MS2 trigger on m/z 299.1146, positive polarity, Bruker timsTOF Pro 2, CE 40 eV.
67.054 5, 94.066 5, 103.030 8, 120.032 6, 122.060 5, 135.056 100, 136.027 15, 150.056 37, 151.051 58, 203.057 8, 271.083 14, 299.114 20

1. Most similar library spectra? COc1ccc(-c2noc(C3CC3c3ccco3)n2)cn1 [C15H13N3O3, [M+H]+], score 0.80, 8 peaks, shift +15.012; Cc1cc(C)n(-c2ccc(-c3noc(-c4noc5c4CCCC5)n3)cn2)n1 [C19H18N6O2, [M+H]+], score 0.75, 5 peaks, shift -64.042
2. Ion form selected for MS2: [M+H]+
3. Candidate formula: C15H14N4O3
4. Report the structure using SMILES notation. COc1ccc(-c2noc(-c3noc4c3CCCC4)n2)cn1
5. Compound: 3-[3-(6-methoxypyridin-3-yl)-1,2,4-oxadiazol-5-yl]-4,5,6,7-tetrahydro-1,2-benzoxazole
